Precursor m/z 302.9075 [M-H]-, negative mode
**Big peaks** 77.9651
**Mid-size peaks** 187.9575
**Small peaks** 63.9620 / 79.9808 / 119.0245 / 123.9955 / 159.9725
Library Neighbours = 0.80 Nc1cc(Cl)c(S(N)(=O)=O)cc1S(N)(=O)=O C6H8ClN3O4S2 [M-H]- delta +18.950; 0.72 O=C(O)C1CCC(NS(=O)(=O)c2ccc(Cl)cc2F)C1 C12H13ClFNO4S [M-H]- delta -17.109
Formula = C6H6Cl2N2O4S2
Class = Benzenoids > Benzene and substituted derivatives > Benzenesulfonamides
Groups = sulfonamide, benzene ring, aryl chloride
Name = dichlorphenamide
Smiles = NS(=O)(=O)c1cc(Cl)c(Cl)c(S(N)(=O)=O)c1
Instrument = Orbitrap ID-X
Collision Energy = 60% (normalized)
